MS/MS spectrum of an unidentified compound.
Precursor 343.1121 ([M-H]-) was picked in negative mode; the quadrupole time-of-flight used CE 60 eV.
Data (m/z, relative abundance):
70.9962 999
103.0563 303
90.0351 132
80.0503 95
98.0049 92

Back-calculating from [M-H]-, 343.1121 + 1.0073 yields a neutral mass of 344.1194 Da.
Within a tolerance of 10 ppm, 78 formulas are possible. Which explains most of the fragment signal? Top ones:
C18H20N2O3S -0.3 ppm, 100%
C16H22F2N2S2 +0.4 ppm, 100%
C11H20N8OS2 -2.2 ppm, 100%
While C18H20N2O3S and C16H22F2N2S2 explain an equal share of the peaks, the assignment goes to C18H20N2O3S (-0.3 ppm, RDBE 10).
Observed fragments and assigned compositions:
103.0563 C8H7-, loss of C10H12N2O3S
90.0351 C6H4N-, loss of C12H15NO3S
80.0503 C5H6N-, loss of C13H13NO3S
These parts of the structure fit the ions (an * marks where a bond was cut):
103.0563 *CCc1ccc(*)cc1
Answer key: 4-(2-{[cyclopropyl(4-methyl-1,3-thiazol-2-yl)methyl]carbamoyl}ethyl)benzoic acid (C18H20N2O3S); SMILES C(CC(=O)NC(c1nc(C)cs1)C1CC1)c1ccc(C(=O)O)cc1
